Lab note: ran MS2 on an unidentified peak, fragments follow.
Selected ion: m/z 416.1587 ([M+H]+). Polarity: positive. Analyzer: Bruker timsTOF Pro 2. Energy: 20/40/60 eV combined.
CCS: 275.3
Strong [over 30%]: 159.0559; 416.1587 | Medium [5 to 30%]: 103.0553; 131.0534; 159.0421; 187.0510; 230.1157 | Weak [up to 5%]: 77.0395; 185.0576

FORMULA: C22H20F3N3O2
SMILES: O=C(Cc1n[nH]c(=O)c2ccccc12)N1CCCC(c2cccc(C(F)(F)F)c2)C1
